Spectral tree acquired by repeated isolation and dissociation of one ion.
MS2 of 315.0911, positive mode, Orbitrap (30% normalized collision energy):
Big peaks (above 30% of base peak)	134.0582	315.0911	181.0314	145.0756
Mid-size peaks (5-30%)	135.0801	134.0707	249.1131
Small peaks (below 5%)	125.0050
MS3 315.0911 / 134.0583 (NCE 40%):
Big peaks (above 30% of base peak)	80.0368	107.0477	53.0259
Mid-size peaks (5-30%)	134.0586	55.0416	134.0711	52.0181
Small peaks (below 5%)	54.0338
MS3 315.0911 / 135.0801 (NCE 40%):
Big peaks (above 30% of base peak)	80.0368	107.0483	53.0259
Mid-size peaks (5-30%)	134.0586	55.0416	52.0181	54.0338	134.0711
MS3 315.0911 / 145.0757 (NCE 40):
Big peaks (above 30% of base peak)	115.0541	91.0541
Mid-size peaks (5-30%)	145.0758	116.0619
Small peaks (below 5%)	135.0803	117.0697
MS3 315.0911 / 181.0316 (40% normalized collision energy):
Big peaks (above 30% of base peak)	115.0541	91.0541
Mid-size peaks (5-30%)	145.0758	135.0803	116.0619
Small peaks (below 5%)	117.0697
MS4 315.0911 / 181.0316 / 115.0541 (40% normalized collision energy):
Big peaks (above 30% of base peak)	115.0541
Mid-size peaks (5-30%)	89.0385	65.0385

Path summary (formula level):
C15H15N4O2S+, minus C9H9O2S gives C6H6N4+
C15H15N4O2S+, minus C6H6N4 gives C9H9O2S+, minus H2O2S gives C9H7+
Adduct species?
[M+H]+
Provide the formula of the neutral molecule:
C15H14N4O2S
In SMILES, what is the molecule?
O=S(=O)(Nc1cccn2cnnc12)c1ccc2c(c1)CCC2
Which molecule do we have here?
N-{[1,2,4]TRIAZOLO[4,3-A]PYRIDIN-8-YL}-2,3-DIHYDRO-1H-INDENE-5-SULFONAMIDE
